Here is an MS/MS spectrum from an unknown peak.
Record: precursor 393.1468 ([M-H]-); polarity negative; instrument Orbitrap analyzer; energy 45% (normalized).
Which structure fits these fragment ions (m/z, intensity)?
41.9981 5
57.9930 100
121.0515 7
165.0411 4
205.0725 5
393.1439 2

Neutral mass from [M-H]-: 393.1468 + 1.0073 = 394.1541 Da.
Elemental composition C20H19FN6O2 (-3.2 ppm, RDBE 14), picked from 67 formulas within 5 ppm.
Consistent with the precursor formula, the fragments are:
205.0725 C9H9N4O2-, loss of C11H9FN2
165.0411 C6H5N4O2-, loss of C14H13FN2
121.0515 C5H5N4-, loss of C15H13FN2O2
57.9930 CNO2-, loss of C19H18FN5
41.9981 CNO-, loss of C19H18FN5O; cyanate
Structural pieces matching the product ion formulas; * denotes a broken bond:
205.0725 *C1CN(c2ncc(C(=O)NO)cn2)CC1*
57.9930 *C(=O)NO
What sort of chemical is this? Quinolines and derivatives / Haloquinolines
This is Nanatinostat (C20H19FN6O2): O=C(NO)c1cnc(N2CC3C(C2)C3NCc2ccc3cc(F)ccc3n2)nc1
Stereochemical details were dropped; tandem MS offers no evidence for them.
